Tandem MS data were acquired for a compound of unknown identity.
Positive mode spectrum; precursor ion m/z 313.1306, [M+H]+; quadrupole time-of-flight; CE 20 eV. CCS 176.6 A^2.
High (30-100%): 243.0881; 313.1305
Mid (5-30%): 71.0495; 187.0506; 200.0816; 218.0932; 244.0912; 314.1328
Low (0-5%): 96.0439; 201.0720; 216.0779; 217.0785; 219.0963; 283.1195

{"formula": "C16H16N4O3", "smiles": "Cc1noc2nc(C3CC3)cc(-c3nc(C4CCOC4)no3)c12"}
